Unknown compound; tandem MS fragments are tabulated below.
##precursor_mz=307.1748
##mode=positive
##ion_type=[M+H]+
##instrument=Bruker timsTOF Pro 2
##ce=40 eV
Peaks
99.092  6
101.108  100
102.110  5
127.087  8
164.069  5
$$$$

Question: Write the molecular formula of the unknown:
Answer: C13H21F3N4O
Question: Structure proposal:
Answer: C1NCC2(C(F)(F)F)CC12CNC(=O)N1CCN(C)CC1
